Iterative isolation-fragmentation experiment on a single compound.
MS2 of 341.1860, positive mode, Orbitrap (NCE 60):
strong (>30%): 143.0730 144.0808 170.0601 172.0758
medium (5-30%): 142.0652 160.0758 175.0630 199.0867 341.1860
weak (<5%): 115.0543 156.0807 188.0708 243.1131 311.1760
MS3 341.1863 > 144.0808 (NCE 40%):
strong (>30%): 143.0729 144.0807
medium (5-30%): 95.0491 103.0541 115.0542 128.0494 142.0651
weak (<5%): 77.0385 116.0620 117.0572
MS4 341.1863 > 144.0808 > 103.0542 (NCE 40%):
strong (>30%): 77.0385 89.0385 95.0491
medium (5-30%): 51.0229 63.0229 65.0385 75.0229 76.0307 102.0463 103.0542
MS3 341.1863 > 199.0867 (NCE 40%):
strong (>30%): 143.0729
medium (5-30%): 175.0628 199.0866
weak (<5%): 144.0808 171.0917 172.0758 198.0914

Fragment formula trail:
C20H25N2O3+ -(C10H15NO3)-> C10H10N+ -(C2H3N)-> C8H7+
C20H25N2O3+ -(C8H14O2)-> C12H11N2O+
What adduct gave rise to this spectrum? [M+H]+. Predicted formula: C20H24N2O3. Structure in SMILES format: c1(C)ccc2cc(C(=O)N3CC(C)OC4(CCOCC4)C3)ccc2n1.
